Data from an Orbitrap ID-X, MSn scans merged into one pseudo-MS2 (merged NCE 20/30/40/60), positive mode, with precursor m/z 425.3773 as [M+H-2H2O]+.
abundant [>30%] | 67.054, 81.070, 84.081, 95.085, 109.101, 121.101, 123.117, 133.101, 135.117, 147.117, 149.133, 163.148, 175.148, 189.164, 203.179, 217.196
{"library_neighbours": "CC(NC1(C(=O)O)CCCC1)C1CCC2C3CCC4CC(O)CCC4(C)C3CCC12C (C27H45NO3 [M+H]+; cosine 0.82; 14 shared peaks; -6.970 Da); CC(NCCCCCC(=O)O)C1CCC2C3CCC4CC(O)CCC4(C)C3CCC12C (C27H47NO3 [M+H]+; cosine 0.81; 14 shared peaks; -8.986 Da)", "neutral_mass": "460.3916", "formula": "C30H52O3", "fragments": "149.133 C11H17+; 135.117 C10H15+; 123.117 C9H15+; 109.101 C8H13+; 95.085 C7H11+", "class": "Triterpenoids", "smiles": "CC(C)=CCCC(C)(O)C1CCC2(C)C1C(O)CC1C3(C)CCC(O)C(C)(C)C3CCC12C", "name": "Protopanaxadiol", "main_genus": "Betula"}
